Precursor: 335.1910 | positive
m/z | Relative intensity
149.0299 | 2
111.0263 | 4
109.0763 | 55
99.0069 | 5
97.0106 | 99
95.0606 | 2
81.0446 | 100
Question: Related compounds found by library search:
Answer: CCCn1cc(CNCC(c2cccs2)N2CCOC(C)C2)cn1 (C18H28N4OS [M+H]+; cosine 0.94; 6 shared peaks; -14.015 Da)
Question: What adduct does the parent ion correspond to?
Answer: [M+H]+
Question: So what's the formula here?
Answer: C17H26N4OS
Question: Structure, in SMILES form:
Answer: CCn1cc(CNCC(c2cccs2)N2CCOC(C)C2)cn1
Question: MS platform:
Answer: Bruker timsTOF Pro 2
Question: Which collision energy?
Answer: 60 eV
Question: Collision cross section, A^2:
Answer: 175.1
